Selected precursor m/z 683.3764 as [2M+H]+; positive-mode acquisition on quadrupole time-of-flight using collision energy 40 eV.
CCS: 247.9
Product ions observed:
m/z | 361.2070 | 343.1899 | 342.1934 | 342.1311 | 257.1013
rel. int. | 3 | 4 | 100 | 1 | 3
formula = C18H23N5O2
fragments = 342.1934 C18H24N5O2+
